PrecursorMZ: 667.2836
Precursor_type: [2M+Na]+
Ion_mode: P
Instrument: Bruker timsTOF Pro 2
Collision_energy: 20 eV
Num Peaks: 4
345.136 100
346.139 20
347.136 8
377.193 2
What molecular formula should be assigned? C15H22N4O2S
